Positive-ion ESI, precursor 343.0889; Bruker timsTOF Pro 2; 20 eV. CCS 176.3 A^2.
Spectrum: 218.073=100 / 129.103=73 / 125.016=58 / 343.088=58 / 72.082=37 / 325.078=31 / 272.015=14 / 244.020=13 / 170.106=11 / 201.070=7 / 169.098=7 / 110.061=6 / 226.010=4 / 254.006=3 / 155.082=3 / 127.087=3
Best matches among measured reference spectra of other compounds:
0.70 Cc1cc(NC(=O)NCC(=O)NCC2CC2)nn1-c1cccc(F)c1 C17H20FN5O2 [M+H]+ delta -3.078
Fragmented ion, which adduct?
[M+H]+
What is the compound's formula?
C15H19ClN2O3S
Exercise: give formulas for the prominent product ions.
325.078 C15H18ClN2O2S+, 272.015 C11H11ClNO3S+, 129.103 C6H13N2O+, 125.016 C7H6Cl+, 72.082 C4H10N+
Which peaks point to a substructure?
125.016 = chlorobenzyl
Which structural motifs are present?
amide, benzene ring, pyrrolidine, aryl chloride
Which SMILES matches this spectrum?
O=C(CS(=O)Cc1ccccc1Cl)NCC(=O)N1CCCC1
